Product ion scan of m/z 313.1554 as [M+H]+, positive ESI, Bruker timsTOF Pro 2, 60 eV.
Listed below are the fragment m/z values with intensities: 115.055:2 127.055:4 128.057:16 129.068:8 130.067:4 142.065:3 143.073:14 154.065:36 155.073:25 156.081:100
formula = C18H20N2O3
name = rac-(3R,4R)-4-methyl-1-[3-(quinolin-4-yl)propanoyl]pyrrolidine-3-carboxylic acid
smiles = CC1CN(C(=O)CCc2ccnc3ccccc23)CC1C(=O)O
